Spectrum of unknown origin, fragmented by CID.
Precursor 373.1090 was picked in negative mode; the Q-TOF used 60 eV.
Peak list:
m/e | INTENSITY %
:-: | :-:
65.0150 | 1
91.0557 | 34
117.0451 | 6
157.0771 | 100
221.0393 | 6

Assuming [M-H]-, what neutral mass results? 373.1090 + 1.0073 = 374.1163 Da.
Within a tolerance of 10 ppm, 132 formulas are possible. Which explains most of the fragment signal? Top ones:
C14H12F2N10O -0.2 ppm, 100%
C16H18N6O3S +0.4 ppm, 100%
C24H14N4O -1.3 ppm, 100%
C17H11FN10 +2.8 ppm, 100%
Fragment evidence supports C16H18N6O3S and C24H14N4O equally; accepted formula C16H18N6O3S at +0.4 ppm with RDBE 11.
Fragment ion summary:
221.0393 C10H9N2O2S-, loss of C6H8N4O
157.0771 C10H9N2-, loss of C6H8N4O3S
91.0557 C7H7-, loss of C9H10N6O3S
Assign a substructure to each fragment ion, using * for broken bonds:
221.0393 *S(=O)(=O)c1cnn(Cc2ccccc2)c1
157.0771 *c1cnn(Cc2ccccc2)c1
91.0557 *Cc1ccccc1
The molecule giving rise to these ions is NC(=O)CCn1ccc(NS(=O)(=O)c2cnn(Cc3ccccc3)c2)n1 (C16H18N6O3S).
